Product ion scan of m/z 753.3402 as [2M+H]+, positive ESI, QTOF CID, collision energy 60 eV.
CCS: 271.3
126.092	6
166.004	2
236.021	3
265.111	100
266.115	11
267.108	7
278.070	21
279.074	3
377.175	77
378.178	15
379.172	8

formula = C19H25ClN4O2
fragments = 278.070 C13H13ClN3O2+, 265.111 C14H18ClN2O+, 126.092 C7H12NO+
name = 3-chloro-4-(2-methylpiperidine-1-carbonyl)-N-{[3-(propan-2-yl)-1,2,4-oxadiazol-5-yl]methyl}aniline
smiles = CC(C)c1noc(CNc2ccc(C(=O)N3CCCCC3C)c(Cl)c2)n1
